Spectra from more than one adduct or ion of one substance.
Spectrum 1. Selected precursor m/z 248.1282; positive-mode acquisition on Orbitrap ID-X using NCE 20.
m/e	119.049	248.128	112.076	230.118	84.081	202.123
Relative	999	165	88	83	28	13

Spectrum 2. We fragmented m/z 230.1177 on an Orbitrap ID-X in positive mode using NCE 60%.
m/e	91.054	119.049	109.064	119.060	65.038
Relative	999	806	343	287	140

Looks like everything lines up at 247.1209 from 248.1282 as [M+H]+, 247.1210 from 230.1177 as [M+H-H2O]+ neutral.
formula	C14H17NO3
fragments	from the [M+H-H2O]+ precursor, 119.049 C8H7O+; 91.054 C7H7+; 65.038 C5H5+
smiles	C(=O)(O)C1CCCN(C(=O)c2ccc(C)cc2)C1
